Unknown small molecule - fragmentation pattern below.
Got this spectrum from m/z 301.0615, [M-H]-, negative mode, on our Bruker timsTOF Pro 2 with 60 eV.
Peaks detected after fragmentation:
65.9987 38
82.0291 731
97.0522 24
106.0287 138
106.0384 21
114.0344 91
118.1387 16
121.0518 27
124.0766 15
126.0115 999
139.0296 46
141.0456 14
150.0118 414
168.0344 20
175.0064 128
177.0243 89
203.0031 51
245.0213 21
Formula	C13H11ClN6O
Name	1-(4-chlorophenyl)-N-(1-methyl-1H-1,2,4-triazol-3-yl)-1H-pyrazole-4-carboxamide
Smiles	Cn1cnc(NC(=O)c2cnn(-c3ccc(Cl)cc3)c2)n1
